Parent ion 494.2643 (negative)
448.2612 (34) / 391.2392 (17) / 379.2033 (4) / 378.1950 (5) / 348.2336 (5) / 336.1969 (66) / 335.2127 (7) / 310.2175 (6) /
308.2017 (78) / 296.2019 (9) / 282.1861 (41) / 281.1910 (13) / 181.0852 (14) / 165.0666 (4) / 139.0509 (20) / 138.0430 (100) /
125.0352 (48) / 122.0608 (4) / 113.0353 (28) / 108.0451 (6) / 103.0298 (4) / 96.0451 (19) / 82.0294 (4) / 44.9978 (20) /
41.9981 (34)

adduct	[M+HCOO]-
formula	C27H35N3O3
fragments	308.2017 C21H26NO-, 138.0430 C6H6N2O2-, 125.0352 C5H5N2O2-
diagnostic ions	41.9981 = cyanate
smiles	Cc1ccc(C23CC4CC(CC(C(=O)N5CCC6(CC5)NC(=O)N(C)C6=O)(C4)C2)C3)cc1C
instrument	Orbitrap ID-X
collision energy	NCE 60%
